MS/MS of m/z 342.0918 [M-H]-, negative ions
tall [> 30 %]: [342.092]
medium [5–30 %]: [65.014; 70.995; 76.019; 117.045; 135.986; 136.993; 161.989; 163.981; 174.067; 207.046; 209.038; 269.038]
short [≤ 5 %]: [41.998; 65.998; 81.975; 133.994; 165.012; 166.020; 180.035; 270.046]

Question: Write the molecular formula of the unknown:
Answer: C17H17N3O3S
Question: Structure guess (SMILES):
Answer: Cc1c(C(=O)N(C)C)sc2[nH]c(=O)n(Cc3ccccc3)c(=O)c12
Question: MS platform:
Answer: Orbitrap ID-X
Question: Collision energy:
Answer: stepped or merged NCE 20/60
